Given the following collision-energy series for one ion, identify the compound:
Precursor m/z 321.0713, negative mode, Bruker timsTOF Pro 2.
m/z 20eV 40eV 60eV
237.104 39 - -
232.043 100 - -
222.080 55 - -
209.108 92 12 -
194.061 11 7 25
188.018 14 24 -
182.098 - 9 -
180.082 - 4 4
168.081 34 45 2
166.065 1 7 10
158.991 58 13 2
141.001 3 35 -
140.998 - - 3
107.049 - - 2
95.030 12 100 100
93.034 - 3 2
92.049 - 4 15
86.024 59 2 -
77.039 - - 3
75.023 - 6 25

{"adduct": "[M-H]-", "formula": "C15H15FN2O3S", "smiles": "CN(CC(=O)Nc1ccccc1)S(=O)(=O)c1ccccc1F", "name": "2-(N-methyl-2-fluorobenzenesulfonamido)-N-phenylacetamide"}
